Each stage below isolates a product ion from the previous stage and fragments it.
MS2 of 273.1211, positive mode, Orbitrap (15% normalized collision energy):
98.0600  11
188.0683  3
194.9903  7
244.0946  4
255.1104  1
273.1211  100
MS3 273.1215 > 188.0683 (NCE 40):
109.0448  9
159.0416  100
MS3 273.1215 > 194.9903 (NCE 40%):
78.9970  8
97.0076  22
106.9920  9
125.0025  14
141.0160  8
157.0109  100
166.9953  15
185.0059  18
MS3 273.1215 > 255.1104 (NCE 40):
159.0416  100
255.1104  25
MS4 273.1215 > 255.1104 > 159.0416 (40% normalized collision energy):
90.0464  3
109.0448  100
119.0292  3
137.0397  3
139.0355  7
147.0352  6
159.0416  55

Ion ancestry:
C13H16F3N2O+ -(C4H7NO)-> C9H9F3N+
C13H16F3N2O+ -(H2O)-> C13H14F3N2+ -(C5H8N2)-> C8H6F3+
Ionized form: [M+H]+. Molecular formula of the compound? C13H15F3N2O. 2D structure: O=C(NCc1cccc(C(F)(F)F)c1)C1CCNC1.
